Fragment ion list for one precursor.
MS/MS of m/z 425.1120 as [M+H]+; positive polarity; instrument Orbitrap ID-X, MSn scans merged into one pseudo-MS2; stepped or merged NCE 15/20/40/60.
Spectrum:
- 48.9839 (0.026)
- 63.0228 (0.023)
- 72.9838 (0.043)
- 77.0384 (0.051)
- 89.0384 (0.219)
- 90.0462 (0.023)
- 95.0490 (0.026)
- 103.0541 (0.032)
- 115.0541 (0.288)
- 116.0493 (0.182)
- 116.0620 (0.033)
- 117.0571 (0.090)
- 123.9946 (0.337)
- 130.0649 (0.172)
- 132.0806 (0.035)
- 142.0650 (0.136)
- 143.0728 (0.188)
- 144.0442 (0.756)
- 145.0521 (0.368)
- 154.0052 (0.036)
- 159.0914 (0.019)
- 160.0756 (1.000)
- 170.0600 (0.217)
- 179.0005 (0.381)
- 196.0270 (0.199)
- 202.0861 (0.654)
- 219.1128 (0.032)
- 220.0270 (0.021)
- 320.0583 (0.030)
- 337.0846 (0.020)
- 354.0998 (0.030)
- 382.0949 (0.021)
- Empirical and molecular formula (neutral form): C20H17ClN6O3
- Best-matching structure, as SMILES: COC(=O)C(Cc1c[nH]c2ccccc12)NC(=O)c1ccc(Cl)cc1-n1cnnn1
